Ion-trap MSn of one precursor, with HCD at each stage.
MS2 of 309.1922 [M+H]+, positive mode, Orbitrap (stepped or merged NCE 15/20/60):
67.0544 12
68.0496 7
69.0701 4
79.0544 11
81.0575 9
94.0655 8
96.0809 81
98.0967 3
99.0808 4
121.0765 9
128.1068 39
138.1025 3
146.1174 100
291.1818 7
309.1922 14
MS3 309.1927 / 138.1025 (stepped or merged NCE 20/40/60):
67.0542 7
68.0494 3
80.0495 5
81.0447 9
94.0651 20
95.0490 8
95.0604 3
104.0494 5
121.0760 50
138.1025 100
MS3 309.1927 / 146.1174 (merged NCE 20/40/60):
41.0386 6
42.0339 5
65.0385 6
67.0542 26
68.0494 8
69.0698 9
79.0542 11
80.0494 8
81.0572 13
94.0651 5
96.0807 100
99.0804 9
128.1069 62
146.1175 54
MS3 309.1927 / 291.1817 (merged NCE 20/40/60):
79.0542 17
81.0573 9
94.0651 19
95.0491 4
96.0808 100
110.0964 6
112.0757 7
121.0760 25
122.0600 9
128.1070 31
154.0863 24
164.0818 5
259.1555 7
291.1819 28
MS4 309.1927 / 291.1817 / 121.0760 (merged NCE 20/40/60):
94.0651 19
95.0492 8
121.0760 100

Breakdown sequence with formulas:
C15H25N4O3+, minus C8H13NO3 gives C7H12N3+
C15H25N4O3+, minus C8H9N3O gives C7H16NO2+
C15H25N4O3+, minus H2O gives C15H23N4O2+, minus C8H14N2O2 gives C7H9N2+
1. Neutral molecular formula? C15H24N4O3
2. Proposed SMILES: COCC1(O)CCN(C(=O)NC2CCc3[nH]ncc3C2)CC1
